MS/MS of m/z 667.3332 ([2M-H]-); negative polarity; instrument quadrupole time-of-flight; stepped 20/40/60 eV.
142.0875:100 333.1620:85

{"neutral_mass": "334.1693", "formula": "C18H23FN2O3", "precursor_ion": "C36H45F2N4O6-", "smiles": "CC1CN(C(=O)NC2CCCc3c(F)cccc32)CCC1C(=O)O"}
